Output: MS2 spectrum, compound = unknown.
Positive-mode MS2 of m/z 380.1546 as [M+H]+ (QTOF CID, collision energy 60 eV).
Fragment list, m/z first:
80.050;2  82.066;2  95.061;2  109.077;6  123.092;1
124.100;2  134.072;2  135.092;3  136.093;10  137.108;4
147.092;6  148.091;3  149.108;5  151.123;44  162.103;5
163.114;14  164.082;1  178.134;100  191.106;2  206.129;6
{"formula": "C19H23ClFN3O2", "smiles": "CC(Oc1ccc(F)cc1Cl)C(=O)N1CCc2c(nc(C(C)C)n2C)C1"}
